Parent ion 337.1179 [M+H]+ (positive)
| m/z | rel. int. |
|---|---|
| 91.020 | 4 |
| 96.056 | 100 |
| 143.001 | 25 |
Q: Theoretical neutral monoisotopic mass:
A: 336.1102
Q: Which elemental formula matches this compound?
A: C14H17ClN6O2
Q: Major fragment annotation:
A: 143.001 C5H4ClN2O+, 96.056 C4H6N3+
Q: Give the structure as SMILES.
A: Cn1ncc(Cl)c1C(=O)NC1CCOCC1Nc1ccncn1
Q: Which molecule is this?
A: 4-chloro-1-methyl-N-[(3S,4S)-3-[(pyrimidin-4-yl)amino]oxan-4-yl]-1H-pyrazole-5-carboxamide
Q: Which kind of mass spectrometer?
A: Bruker timsTOF Pro 2
Q: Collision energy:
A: 60 eV
Q: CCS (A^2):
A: 199.7
